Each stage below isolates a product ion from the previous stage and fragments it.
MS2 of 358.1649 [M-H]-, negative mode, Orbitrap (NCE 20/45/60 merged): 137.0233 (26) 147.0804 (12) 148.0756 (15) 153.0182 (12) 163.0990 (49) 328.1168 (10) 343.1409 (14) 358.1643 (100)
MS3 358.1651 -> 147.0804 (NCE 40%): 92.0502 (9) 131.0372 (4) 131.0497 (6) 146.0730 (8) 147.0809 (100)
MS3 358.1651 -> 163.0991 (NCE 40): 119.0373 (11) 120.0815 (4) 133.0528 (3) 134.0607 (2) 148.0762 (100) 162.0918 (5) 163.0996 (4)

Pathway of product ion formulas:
C20H24NO5- -(C10H13NO4)-> C10H11O-
C20H24NO5- -(C10H11O4)-> C10H13NO-
Which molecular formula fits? C20H25NO5. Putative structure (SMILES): COc1cc(C(=O)Nc2cc(C)c(O)cc2C(C)C)cc(OC)c1OC.
